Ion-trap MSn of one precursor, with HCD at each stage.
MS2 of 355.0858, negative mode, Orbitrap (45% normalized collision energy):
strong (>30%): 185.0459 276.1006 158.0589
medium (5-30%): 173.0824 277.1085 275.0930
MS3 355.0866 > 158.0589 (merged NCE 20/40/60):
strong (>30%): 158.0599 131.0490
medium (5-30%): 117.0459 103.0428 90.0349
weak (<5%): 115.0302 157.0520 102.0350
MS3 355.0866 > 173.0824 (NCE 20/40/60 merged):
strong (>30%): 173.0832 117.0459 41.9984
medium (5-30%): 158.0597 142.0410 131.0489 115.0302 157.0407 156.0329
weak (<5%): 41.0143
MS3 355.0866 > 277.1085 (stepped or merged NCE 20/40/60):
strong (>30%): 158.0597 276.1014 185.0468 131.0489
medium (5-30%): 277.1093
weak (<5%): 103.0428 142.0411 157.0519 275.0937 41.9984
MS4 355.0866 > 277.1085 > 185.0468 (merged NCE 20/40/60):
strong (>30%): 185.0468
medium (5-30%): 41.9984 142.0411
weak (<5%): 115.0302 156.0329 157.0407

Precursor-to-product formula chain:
C17H15N4O3S- -(C9H9O3S)-> C8H6N4-
C17H15N4O3S- -(CH2O2S)-> C16H13N4O- -(C7H8)-> C9H5N4O-
{"adduct": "[M-H]-", "formula": "C17H16N4O3S", "smiles": "CS(=O)(=O)Cc1ccc(C(=O)Nc2cccc(-c3ncn[nH]3)c2)cc1"}
